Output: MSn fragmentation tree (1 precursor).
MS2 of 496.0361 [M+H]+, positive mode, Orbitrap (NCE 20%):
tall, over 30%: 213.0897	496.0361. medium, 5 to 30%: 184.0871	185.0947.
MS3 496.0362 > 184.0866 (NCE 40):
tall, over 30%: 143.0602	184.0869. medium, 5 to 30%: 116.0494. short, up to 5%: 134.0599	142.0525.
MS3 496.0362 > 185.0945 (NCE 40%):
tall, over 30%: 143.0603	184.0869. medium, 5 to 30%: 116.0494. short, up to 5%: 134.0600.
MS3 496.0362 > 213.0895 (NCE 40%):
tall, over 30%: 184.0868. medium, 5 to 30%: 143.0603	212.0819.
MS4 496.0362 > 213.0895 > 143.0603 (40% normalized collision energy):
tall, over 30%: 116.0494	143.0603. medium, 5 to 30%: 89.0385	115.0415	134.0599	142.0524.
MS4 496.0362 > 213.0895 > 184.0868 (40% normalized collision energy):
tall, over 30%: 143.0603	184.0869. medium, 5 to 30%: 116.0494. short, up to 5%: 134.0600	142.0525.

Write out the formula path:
C16H11F9N3O3S+ -(C5HF9O3S)-> C11H10N3+
C16H11F9N3O3S+ -(C5F9O3S)-> C11H11N3+
C16H11F9N3O3S+ -(C4F9O2S)-> C12H11N3O+ -(C3H4NO)-> C9H7N2+
C16H11F9N3O3S+ -(C4F9O2S)-> C12H11N3O+ -(CHO)-> C11H10N3+
1. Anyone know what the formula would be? C16H10F9N3O3S
2. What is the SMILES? Cc1nnc2n1-c1ccccc1C(OS(=O)(=O)C(F)(F)C(F)(F)C(F)(F)C(F)(F)F)=CC2
